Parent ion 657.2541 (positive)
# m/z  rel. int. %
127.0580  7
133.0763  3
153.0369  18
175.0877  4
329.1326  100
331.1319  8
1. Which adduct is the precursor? [2M+H]+
2. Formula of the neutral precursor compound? C18H20N2O2S
3. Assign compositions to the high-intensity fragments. 175.0877 C10H11N2O+, 153.0369 C8H9OS+, 133.0763 C8H9N2+, 127.0580 C7H11S+
4. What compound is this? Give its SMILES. CCc1sc(C(=O)Nc2ccc3c(c2)CCN3C(C)=O)cc1C
5. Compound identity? N-(1-acetyl-2,3-dihydro-1H-indol-5-yl)-5-ethyl-4-methylthiophene-2-carboxamide
6. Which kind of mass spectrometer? Bruker timsTOF Pro 2
7. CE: stepped 20/40/60 eV
8. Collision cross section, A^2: 267.2
